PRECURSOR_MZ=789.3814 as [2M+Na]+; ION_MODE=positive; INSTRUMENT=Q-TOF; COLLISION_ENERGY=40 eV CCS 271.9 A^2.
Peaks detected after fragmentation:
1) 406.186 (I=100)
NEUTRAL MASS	383.1957
FORMULA	C20H25N5O3
